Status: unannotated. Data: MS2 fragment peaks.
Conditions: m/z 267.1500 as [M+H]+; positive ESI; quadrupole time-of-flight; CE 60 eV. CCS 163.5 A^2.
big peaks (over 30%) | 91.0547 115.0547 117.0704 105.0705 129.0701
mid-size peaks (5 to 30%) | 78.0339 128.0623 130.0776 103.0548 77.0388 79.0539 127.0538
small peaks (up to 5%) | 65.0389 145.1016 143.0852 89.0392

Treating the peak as [M+H]+ leaves a neutral of 267.1500 - 1.0073 = 266.1427 Da.
Accurate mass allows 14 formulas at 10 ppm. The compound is C17H18N2O (+3.0 ppm, 10 rings plus double bonds).
MS2 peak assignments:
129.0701 C10H9+, loss of C7H10N2O
128.0623 C10H8+, loss of C7H11N2O
117.0704 C9H9+, loss of C8H10N2O
115.0547 C9H7+, loss of C8H12N2O
105.0705 C8H9+, loss of C9H10N2O
91.0547 C7H7+, loss of C10H12N2O; benzyl/tropylium
78.0339 C5H4N+, loss of C12H15NO
Structural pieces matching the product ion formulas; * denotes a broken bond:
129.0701 *C1CCCc2ccccc21
117.0704 *CCCc1ccccc1*
115.0547 *CCCc1ccccc1*
105.0705 *CCc1ccccc1*
Spectrum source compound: O=C(NCC1CCCc2ccccc21)c1ccccn1, C17H18N2O.
